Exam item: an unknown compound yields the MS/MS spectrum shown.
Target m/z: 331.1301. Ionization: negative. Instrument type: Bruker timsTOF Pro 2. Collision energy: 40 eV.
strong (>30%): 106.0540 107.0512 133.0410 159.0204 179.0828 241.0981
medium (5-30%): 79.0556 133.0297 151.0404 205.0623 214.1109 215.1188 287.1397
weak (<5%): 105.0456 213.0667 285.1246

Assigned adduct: [M-H]-. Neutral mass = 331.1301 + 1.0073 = 332.1374 Da.
Within 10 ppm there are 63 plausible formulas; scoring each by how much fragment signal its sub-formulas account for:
C17H20N2O5 +0.5 ppm, 91%
C10H17FN8O4 +5.1 ppm, 90%
C15H17FN6O2 -7.0 ppm, 90%
Equal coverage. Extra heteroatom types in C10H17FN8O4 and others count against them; C17H20N2O5 stands (+0.5 ppm, RDBE 9).
Explained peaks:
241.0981 C14H13N2O2-, loss of C3H6O3
205.0623 C10H9N2O3-, loss of C7H10O2
179.0828 C9H11N2O2-, loss of C8H8O3
159.0204 C8H3N2O2-, loss of C9H16O3
151.0404 C8H7O3-, loss of C9H12N2O2
133.0410 C7H5N2O-, loss of C10H14O4
133.0297 C8H5O2-, loss of C9H14N2O3
107.0512 C7H7O-, loss of C10H12N2O4
106.0540 C6H6N2-, loss of C11H13O5
Best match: CCOC(=O)Nc1ccc(NC(=O)C2CC=CCC2C(=O)O)cc1 [C17H20N2O5]
Any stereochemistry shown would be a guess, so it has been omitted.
